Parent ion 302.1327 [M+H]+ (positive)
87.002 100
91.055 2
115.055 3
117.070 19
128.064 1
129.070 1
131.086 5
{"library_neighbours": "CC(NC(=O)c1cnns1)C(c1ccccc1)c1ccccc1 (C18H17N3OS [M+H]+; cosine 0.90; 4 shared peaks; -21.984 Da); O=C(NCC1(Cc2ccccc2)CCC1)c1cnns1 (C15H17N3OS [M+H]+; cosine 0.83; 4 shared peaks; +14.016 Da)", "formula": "C16H19N3OS", "precursor_ion": "C16H20N3OS+", "fragments": "131.086 C10H11+; 117.070 C9H9+; 87.002 C2H3N2S+", "smiles": "CC(C)C1CC(CNC(=O)c2cnns2)c2ccccc21", "instrument": "Bruker timsTOF Pro 2", "collision_energy": "40 eV", "ccs": "172.4"}
